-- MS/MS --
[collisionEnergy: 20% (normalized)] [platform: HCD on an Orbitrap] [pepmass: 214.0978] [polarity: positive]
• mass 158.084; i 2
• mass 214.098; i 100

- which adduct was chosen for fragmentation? [M+H]+
- Possible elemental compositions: C12H11N3O (+1.5 ppm), C9H12FN3O2 (-3.9 ppm)
- Identify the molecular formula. C12H11N3O
- Write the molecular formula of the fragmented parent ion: C12H12N3O+
- Class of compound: Organoheterocyclic compounds > Pyrrolopyridines
- Canonical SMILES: [nH]1c(-c2ccncc2)cc2c1CCNC2=O
